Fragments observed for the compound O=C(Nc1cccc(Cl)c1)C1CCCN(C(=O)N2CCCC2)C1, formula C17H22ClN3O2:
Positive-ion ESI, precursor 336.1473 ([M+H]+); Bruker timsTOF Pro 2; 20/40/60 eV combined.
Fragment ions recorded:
336.1481(15%)|265.0742(9%)|209.1291(100%)|181.1340(6%)|173.0601(13%)|112.0758(9%)|98.0603(39%)|84.0809(15%)
